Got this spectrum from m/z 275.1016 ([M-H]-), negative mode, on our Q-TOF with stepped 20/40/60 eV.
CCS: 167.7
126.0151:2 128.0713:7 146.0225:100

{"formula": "C12H15F3N2O2", "fragments": "146.0225 C6H3F3N-, 128.0713 C6H10NO2-", "rdbe": "5", "smiles": "CC(C)C(O)CNC(=O)c1ccncc1C(F)(F)F"}
